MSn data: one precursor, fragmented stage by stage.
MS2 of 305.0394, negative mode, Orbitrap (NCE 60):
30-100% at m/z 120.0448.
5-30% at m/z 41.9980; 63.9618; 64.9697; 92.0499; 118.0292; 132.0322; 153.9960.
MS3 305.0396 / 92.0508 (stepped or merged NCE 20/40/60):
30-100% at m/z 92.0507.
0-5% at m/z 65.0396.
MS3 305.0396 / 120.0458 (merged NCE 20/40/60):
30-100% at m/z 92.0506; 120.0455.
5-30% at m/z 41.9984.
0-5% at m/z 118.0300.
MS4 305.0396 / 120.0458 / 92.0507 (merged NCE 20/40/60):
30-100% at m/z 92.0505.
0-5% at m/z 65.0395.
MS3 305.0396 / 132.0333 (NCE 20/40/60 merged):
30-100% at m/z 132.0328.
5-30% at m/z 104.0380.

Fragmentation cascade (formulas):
C14H10FN2O3S-, minus C8H4FNO3S gives C6H6N-
C14H10FN2O3S-, minus C7H4FNO2S gives C7H6NO-, minus CO gives C6H6N-
C14H10FN2O3S-, minus C7H6FO2S gives C7H4N2O-
Adduct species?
[M-H]-
Formula:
C14H11FN2O3S
Can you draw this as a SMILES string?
C(c1ccc(F)cc1)N1C(=O)Nc2ccccc2S1(=O)=O
